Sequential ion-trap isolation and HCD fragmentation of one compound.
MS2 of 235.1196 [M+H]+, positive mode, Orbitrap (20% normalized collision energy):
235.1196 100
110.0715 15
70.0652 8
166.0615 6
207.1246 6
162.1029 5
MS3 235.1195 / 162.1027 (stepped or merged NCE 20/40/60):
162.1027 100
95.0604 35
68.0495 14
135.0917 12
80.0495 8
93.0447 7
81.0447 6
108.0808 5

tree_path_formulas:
C11H15N4O2+, minus C2H3NO2 gives C9H12N3+
Formula	C11H14N4O2
Smiles	O=C1NC(Cc2cnc[nH]2)C(=O)N2CCCC12
Name	Cyclo(his-pro)
